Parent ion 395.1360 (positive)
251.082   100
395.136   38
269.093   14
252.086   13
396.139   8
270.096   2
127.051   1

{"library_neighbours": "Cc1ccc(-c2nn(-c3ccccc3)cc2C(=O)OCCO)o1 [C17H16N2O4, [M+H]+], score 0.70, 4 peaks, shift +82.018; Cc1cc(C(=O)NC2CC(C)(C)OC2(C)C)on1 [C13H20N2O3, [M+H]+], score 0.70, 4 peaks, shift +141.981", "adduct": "[M+H]+", "neutral_mass": "394.1277", "formula": "C20H18N4O5", "smiles": "Cc1ccc(-c2nn(-c3ccccc3)cc2C(=O)OCC(=O)N2CCNC2=O)o1", "instrument": "Bruker timsTOF Pro 2", "collision_energy": "20 eV", "ccs": "201.6"}
